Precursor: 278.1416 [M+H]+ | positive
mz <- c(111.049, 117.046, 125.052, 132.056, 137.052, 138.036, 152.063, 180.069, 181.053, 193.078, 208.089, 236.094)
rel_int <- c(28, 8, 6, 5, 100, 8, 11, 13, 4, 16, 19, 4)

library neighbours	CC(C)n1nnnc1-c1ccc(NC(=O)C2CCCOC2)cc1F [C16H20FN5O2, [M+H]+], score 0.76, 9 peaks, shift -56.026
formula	C13H16FN5O
precursor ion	C13H17FN5O+
fragments	236.094 C10H11FN5O+, 180.069 C7H7FN5+, 138.036 C7H5FNO+, 111.049 C6H6FN+
neutral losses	C3H6 (propene) to 236.094
rdbe	8
smiles	c1c(NC(=O)CC)ccc(-c2nnnn2C(C)C)c1F
instrument	Bruker timsTOF Pro 2
collision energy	40 eV
ccs	165.3
